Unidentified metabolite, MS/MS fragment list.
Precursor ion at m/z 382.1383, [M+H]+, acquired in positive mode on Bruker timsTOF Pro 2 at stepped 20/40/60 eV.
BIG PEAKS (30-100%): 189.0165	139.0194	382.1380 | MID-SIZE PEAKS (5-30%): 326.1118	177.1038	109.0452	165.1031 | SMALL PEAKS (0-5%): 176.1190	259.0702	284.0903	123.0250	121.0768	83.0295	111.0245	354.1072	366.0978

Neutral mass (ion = [M+H]+): 382.1383 - 1.0073 = 381.1310 Da.
Formula: C18H18F3N3O3, +2.6 ppm, RDBE 10 (one of 115 candidates at 10 ppm).
Fragment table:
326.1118 C15H15F3N3O2+, loss of C3H4O
284.0903 C14H13F3NO2+, loss of C4H6N2O
189.0165 C8H4F3O2+, loss of C10H15N3O
139.0194 C7H4FO2+, loss of C11H15F2N3O
109.0452 C7H6F+, loss of C11H13F2N3O3; fluorobenzyl
Explained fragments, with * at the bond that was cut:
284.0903 *C12CCC1CCN2C(=O)c1ccc(OC(F)F)cc1F
189.0165 *C(=O)c1ccc(OC(F)F)cc1F
139.0194 *Oc1ccc(C(*)=O)c(F)c1
The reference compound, CCc1nnc(C23CCC2CCN3C(=O)c2ccc(OC(F)F)cc2F)o1, has the formula C18H18F3N3O3.
